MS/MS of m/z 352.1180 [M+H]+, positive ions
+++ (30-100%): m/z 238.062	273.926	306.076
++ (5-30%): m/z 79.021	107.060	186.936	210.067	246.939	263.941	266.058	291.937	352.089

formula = C20H17NO5
rdbe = 13
smiles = CCOC(=O)c1c(-c2ccc(OC)cc2)oc2ccc(OCC#N)cc12
instrument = Orbitrap ID-X
collision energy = NCE 20/30/60 merged
